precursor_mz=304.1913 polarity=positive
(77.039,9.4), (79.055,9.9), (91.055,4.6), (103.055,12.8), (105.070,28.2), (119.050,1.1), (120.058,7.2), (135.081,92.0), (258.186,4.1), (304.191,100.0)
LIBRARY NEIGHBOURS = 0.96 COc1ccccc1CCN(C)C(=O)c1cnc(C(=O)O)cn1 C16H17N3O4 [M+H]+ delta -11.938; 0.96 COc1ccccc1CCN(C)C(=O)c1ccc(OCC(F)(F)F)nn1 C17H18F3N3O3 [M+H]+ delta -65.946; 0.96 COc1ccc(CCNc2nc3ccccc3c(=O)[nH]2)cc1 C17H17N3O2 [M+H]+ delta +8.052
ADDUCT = [M+H]+
CANDIDATE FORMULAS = C18H25NO3 (+1.9 ppm), C13H26ClN5O (+4.7 ppm), C16H22FN5 (-6.3 ppm), C11H22FN7O2 (+7.0 ppm), C15H29NO3S (-9.2 ppm); 12 CHNOPSFCl formulas within 10 ppm
FORMULA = C18H25NO3
SMILES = COc1ccc(CCN2C(C(=O)O)CC3CCCCC32)cc1
INSTRUMENT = Bruker timsTOF Pro 2
COLLISION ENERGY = stepped 20/40/60 eV
CCS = 170.4
